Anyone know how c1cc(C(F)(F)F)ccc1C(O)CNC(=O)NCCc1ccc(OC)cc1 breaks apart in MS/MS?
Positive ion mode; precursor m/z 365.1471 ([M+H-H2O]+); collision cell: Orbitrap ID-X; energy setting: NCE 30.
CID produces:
[135.0800, 35] C9H11O+,
[170.0774, 10] C9H10F2N+,
[188.0681, 100] C9H9F3N+
